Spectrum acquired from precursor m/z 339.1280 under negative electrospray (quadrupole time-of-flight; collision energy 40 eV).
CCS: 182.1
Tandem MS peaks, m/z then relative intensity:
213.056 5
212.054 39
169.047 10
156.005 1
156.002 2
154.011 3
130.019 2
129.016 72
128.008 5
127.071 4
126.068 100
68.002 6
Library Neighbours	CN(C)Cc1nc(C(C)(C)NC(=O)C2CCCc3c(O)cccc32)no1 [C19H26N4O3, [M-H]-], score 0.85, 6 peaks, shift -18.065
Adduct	[M-H]-
Neutral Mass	340.1347
Candidate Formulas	C15H18F2N4O3 (+1.7 ppm), C20H21ClN2O (+3.0 ppm), C15H27ClFO3P (-5.2 ppm), C14H22F2O7 (+5.6 ppm); 58 CHNOPSFCl formulas within 10 ppm
Formula	C15H18F2N4O3
Groups	amide; phenol; tertiary amine; benzene ring; aryl fluoride
Smiles	CN(C)Cc1nc(C(C)(C)NC(=O)c2cc(F)c(O)c(F)c2)no1
